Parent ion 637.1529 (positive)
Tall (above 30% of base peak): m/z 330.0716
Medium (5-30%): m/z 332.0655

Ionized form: [2M+Na]+
Molecular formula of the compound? C14H17N3OS2
Instrument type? Bruker timsTOF Pro 2
CE: 20 eV
Collision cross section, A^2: 230.1
